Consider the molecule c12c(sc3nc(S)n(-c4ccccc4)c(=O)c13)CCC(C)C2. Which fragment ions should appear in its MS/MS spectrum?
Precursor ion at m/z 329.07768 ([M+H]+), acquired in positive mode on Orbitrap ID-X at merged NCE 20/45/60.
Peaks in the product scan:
m/z: 104.04929,105.06977,115.05407,130.06499,131.07287,132.08058,136.02144,147.02618,149.04179,164.05253,192.04764,194.06346,236.02008,253.04290,295.09021,329.08095
RA: 3,3,3,3,3,3,7,4,3,4,4,14,19,2,64,100
